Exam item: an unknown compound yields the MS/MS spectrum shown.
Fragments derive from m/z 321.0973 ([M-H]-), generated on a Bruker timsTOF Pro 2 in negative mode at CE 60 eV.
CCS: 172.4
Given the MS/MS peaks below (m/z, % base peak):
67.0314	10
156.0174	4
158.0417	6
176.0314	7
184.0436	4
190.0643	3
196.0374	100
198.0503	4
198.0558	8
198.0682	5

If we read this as [M-H]-, the neutral should be 321.0973 + 1.0073 = 322.1046 Da.
How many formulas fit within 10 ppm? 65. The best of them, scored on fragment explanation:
C10H19N4O6P +1.1 ppm, 100%
C15H13F3N4O +1.3 ppm, 100%
C9H15FN6O6 +2.7 ppm, 100%
C9H18N6O5S -4.2 ppm, 100%
NOTE: C15H13F3N4O and C10H19N4O6P tie on coverage -> reporting C15H13F3N4O (+1.3 ppm, RDBE 10)
Taking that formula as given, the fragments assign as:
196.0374 C10H5F3N-, loss of C5H7N3O
176.0314 C10H4F2N-, loss of C5H8FN3O
158.0417 C10H5FN-, loss of C5H7F2N3O
Final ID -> Cn1c(C(=O)NCc2ncc[nH]2)cc2cc(C(F)(F)F)ccc21 | C15H13F3N4O
